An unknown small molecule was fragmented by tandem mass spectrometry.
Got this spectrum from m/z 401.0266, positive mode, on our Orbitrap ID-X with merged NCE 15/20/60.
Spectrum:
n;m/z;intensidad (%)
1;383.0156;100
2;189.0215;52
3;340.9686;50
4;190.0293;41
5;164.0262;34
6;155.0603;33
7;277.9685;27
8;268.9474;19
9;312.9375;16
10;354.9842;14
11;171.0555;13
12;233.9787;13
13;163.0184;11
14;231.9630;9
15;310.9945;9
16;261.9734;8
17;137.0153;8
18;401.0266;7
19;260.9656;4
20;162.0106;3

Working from [M+H]+: M = 401.0266 - 1.0073 = 400.0193 Da.
Elemental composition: C16H18BrClN2O3, +1.0 ppm, RDBE 8.
Subformula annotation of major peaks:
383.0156 C16H17BrClN2O2+, loss of water (H2O)
354.9842 C14H13BrClN2O2+, loss of ethanol (C2H6O)
340.9686 C13H11BrClN2O2+, loss of C3H8O
312.9375 C11H7BrClN2O2+, loss of C5H12O
310.9945 C13H13BrClN2+, loss of C3H6O3
277.9685 C11H7BrN2O2+, loss of C5H12ClO
268.9474 C10H7BrClN2+, loss of C6H12O3
Likely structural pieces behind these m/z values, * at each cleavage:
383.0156 *C(c1ccc(Cl)cc1)c1c(C(=O)OCC)nc(Br)n1C(C)C
354.9842 *C(=O)c1nc(Br)n(C(C)C)c1C(O)c1ccc(Cl)cc1
312.9375 *C(=O)c1nc(Br)n(*)c1C(O)c1ccc(Cl)cc1
310.9945 *c1nc(Br)n(C(C)C)c1C(*)c1ccc(Cl)cc1
Hence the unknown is c1cc(C(O)c2c(C(=O)OCC)nc(Br)n2C(C)C)ccc1Cl, corresponding to C16H18BrClN2O3.
